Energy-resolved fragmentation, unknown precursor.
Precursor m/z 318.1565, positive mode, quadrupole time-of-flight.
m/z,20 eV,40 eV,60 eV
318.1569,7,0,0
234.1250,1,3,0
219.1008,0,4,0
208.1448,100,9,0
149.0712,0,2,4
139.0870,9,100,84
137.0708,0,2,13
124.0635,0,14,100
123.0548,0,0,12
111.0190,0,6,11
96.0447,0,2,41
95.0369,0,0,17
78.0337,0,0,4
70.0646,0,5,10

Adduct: [M+H]+
Fragments: 208.1448 C11H18N3O+, 139.0870 C7H11N2O+, 137.0708 C7H9N2O+, 123.0548 C6H7N2O+, 111.0190 C4H3N2O2+, 96.0447 C5H6NO+
Formula: C15H19N5O3
Smiles: C(=O)(Nc1ccon1)N1CCC(Oc2cccnc2N(C)C)C1
